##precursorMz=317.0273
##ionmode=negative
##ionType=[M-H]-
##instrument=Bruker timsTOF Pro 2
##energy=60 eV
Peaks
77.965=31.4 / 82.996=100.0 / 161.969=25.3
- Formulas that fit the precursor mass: C11H14N2O5S2 (+0.5 ppm), C8H10ClF3N4O4 (+1.0 ppm), C10H19ClO5S2 (-5.2 ppm), C15H10O8 (-9.4 ppm); 92 CHNOPSFCl formulas within 10 ppm
- Elemental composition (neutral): C11H14N2O5S2
- Substructures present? carboxylic acid, amide, sulfonamide, thiophene
- Structure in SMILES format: O=C(CNS(=O)(=O)c1cccs1)NC1CC(C(=O)O)C1
- What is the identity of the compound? (1s,3s)-3-[2-(thiophene-2-sulfonamido)acetamido]cyclobutane-1-carboxylic acid
